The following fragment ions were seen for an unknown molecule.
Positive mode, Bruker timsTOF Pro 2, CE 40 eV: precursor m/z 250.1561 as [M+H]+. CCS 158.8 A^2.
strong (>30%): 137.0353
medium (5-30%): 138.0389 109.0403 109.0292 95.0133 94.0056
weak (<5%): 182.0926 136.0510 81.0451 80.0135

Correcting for [M+H]+, the parent compound comes out at 250.1561 - 1.0073 = 249.1488 Da.
6 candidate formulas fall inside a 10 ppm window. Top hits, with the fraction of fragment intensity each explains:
C10H20FN3O3 -0.2 ppm, 81%
C11H24NO3P -2.2 ppm, 76%
C13H19N3O2 +4.4 ppm, 97%
C8H20ClN7 +7.8 ppm, 96%
Fragments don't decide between C13H19N3O2 and C8H20ClN7 here. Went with C13H19N3O2 (+4.4 ppm, RDBE 6).
Diagnostic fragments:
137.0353 C6H5N2O2+, loss of C7H15N
136.0510 C6H6N3O+, loss of C7H14O
109.0403 C5H5N2O+, loss of C8H15NO
Each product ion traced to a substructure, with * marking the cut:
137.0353 *C(=O)c1ccc(=O)n(C)n1
109.0403 *c1ccc(=O)n(C)n1
Final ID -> CCN(C(=O)c1ccc(=O)n(C)n1)C1CCCC1 | C13H19N3O2
